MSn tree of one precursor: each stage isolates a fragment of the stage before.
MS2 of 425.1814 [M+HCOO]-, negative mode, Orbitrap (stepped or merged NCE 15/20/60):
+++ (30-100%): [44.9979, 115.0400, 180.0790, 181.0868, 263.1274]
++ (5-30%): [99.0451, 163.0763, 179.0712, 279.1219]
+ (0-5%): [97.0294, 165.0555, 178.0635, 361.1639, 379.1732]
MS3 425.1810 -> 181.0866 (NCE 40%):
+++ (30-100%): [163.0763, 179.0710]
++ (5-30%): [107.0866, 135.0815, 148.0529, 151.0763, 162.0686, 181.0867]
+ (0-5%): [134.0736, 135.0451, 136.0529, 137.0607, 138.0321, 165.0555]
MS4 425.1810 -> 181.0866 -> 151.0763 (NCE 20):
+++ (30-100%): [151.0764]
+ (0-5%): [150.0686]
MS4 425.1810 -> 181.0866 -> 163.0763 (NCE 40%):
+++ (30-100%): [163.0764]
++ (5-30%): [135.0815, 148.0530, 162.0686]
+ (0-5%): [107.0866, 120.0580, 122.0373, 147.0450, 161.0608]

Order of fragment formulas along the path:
C21H29O9- -(C11H16O6)-> C10H13O3- -(CH2O)-> C9H11O2-
C21H29O9- -(C11H16O6)-> C10H13O3- -(H2O)-> C10H11O2-
1. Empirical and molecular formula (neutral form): C20H28O7
2. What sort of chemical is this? Monoterpenoids
3. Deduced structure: CC=C(C)C(=O)OC1C=C(CO)C(=O)C(OC(=O)C(C)=CCO)C1C(C)C
